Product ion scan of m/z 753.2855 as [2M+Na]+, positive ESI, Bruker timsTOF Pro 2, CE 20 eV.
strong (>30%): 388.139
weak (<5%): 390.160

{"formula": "C19H19N5O3"}
